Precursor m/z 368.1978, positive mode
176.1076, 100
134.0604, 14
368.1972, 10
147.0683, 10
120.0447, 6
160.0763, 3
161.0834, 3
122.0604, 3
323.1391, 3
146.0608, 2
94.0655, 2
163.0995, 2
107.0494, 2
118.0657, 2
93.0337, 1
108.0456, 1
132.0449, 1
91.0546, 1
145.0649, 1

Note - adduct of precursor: [M+H]+
Neutral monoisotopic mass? 367.1896
Formula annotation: C21H25N3O3
State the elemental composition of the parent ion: C21H26N3O3+
Interpreted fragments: 176.1076 C11H14NO+, 161.0834 C10H11NO+, 160.0763 C10H10NO+, 147.0683 C9H9NO+, 134.0604 C8H8NO+, 122.0604 C7H8NO+, 120.0447 C7H6NO+
What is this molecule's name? 3-[2-(2-ethyl-3,4-dihydro-2H-1,4-benzoxazin-4-yl)acetamido]-N,N-dimethylbenzamide
Compound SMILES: CCC1CN(CC(=O)Nc2cccc(C(=O)N(C)C)c2)c2ccccc2O1
Instrument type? Bruker timsTOF Pro 2
CE: 20/40/60 eV combined
CCS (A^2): 190.7
